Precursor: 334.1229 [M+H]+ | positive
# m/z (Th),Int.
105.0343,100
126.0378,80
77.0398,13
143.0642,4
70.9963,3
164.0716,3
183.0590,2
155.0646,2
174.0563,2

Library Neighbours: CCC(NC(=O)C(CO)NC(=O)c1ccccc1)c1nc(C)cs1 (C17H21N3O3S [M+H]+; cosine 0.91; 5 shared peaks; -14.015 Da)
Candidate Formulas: C16H17ClFN5 (-0.1 ppm), C16H19N3O3S (+2.7 ppm), C14H16FN7S (-4.7 ppm), C11H26Cl2N3O2P (+5.0 ppm), C15H18F3NO4 (-9.5 ppm); 68 CHNOPSFCl formulas within 10 ppm
Formula: C16H19N3O3S
Diagnostic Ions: 105.0343 = benzoyl, 77.0398 = phenyl
Smiles: CCc1nc(CNC(=O)C(CO)NC(=O)c2ccccc2)cs1
Instrument: Bruker timsTOF Pro 2
Collision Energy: 40 eV
Ccs: 176.2
